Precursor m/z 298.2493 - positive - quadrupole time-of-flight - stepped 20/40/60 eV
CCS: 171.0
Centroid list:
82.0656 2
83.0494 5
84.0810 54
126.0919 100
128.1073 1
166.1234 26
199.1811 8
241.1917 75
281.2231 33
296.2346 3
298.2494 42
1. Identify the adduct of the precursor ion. [M+H]+
2. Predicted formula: C16H31N3O2
3. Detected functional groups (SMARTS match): amide, primary amine, tertiary amine, morpholine, pyrrolidine
4. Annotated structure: CC1CN(CC2CCCN2C(=O)CC(C)(C)N)CC(C)O1
